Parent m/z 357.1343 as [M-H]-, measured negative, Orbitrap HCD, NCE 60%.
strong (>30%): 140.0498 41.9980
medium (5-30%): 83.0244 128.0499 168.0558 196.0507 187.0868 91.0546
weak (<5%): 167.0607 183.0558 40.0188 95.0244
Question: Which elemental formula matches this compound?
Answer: C21H18N4O2
Question: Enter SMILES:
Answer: O=C(Cc1nnc(-c2ccc3ncccc3c2)o1)NCCc1ccccc1
